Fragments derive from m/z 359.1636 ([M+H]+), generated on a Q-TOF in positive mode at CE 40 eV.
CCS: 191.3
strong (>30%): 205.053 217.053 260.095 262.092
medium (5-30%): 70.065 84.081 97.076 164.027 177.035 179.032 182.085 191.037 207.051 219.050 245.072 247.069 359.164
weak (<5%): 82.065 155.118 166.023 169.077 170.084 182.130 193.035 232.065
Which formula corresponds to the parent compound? C19H23ClN4O. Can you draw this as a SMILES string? c1(N2CCN(CC(=O)N3CCCC3)CC2)ccnc2cc(Cl)ccc12.
